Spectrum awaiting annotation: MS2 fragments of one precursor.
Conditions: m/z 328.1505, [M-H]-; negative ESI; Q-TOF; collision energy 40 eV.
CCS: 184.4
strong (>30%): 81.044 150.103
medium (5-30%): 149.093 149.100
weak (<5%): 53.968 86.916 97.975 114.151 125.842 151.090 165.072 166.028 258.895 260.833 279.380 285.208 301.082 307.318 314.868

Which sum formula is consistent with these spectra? C15H24FN3O2S. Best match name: rac-1-{[(1R,2R)-2-(fluoromethyl)cyclopentyl]methanesulfonyl}-3-(1H-pyrazol-5-yl)piperidine. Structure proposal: O=S(=O)(CC1CCCC1CF)N1CCCC(c2ccn[nH]2)C1.
